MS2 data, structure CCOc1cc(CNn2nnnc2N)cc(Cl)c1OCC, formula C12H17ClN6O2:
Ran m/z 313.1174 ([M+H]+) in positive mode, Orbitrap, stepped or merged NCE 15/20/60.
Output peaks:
268.0844 (4), 257.1048 (2), 228.0784 (3, C11H15ClNO2+), 226.0629 (5, C11H13ClNO2+), 213.0676 (60, C11H14ClO2+), 185.0362 (90, C9H10ClO2+), 157.0051 (100), 121.0283 (6), 65.0384 (9), 53.0020 (6)
